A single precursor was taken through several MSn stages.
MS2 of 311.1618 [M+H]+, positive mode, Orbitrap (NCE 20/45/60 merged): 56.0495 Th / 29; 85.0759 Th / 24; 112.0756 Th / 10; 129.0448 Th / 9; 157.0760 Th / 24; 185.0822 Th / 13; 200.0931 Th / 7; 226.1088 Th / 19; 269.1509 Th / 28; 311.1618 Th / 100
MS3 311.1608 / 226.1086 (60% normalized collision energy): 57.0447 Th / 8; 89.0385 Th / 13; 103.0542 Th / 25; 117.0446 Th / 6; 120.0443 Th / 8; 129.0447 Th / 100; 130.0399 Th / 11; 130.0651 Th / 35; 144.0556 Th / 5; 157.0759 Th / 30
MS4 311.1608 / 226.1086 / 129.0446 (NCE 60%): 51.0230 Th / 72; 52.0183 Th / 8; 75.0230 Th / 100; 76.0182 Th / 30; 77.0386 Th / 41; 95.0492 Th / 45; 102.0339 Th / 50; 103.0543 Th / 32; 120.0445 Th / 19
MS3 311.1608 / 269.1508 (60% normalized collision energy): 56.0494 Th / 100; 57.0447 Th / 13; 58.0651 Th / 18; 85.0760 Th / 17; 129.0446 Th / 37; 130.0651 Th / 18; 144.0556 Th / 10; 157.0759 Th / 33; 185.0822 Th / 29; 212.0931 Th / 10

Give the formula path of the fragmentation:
C16H19N6O+, minus C4H7NO gives C12H12N5+
C16H19N6O+, minus C2H2O gives C14H17N6+
Q: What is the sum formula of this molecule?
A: C16H18N6O
Q: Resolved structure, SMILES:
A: O=C(C)N1CCN(c2nn3c(C)nnc3c3ccccc23)CC1
